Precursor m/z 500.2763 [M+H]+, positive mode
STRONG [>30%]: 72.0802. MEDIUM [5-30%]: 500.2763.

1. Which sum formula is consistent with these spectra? C28H33N7O2
2. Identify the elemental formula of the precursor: C28H34N7O2+
3. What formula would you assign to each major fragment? 72.0802 C4H10N+
4. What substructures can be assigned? amide; methoxy; tertiary amine; aniline nitrogen; benzene ring; indole; pyrimidine
5. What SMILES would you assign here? C=CC(=O)Nc1cc(Nc2nccc(-c3cn(C)c4ccccc34)n2)c(OC)cc1N(C)CCN(C)C
6. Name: osimertinib
7. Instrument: Orbitrap ID-X
8. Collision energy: NCE 20
